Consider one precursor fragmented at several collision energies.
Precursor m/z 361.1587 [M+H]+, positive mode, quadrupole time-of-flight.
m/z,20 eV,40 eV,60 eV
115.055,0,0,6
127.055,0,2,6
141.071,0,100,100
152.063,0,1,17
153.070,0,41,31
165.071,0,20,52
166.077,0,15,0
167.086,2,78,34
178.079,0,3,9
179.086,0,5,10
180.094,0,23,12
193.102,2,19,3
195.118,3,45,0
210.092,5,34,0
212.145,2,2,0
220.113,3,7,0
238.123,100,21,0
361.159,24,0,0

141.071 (C11H9+) becomes the base peak at high energy, while 238.123 (C16H16NO+) holds that role at low energy.
{"fragments": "238.123 C16H16NO+; 210.092 C14H12NO+; 195.118 C15H15+; 193.102 C15H13+; 180.094 C14H12+; 179.086 C14H11+; 167.086 C13H11+; 166.077 C13H10+", "formula": "C19H24N2O3S", "smiles": "c1cc(C2CCN(C(=O)NCCS(C)(=O)=O)CC2)c2ccccc2c1"}
